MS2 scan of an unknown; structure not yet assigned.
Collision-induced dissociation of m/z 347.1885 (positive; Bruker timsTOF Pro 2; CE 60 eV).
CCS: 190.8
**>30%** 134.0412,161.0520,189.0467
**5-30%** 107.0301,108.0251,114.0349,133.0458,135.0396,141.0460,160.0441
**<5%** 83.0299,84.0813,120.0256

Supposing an [M+H]+ ion, M works out to 347.1885 - 1.0073 = 346.1812 Da.
How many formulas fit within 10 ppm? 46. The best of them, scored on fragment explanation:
C11H23FN10S +0.1 ppm, 43%
C18H23FN4O2 +2.1 ppm, 73%
C11H20F2N10O +6.5 ppm, 40%
C13H26N6O3S +7.3 ppm, 59%
C13H21F3N8 -8.4 ppm, 40%
Evidence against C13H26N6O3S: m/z 107.0301 is matched only by C7H4F+ from C18H23FN4O2.
In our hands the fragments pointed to C18H23FN4O2: +2.1 ppm, RDBE 9.
Main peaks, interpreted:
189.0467 C10H6FN2O+, loss of C8H18N2O
161.0520 C9H6FN2+, loss of C9H18N2O2
160.0441 C9H5FN2+, loss of C9H19N2O2
134.0412 C8H5FN+, loss of C10H19N3O2
108.0251 C6H3FN+, loss of C12H21N3O2
107.0301 C7H4F+, loss of C11H20N4O2
Substructures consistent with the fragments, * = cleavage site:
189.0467 *C(=O)c1ccc(-n2cccn2)c(F)c1
161.0520 *c1ccc(-n2cccn2)c(F)c1
160.0441 *c1ccc(-n2cccn2)c(F)c1
The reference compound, CC(C)(O)CN1CCN(C(=O)c2ccc(-n3cccn3)c(F)c2)CC1, has the formula C18H23FN4O2.
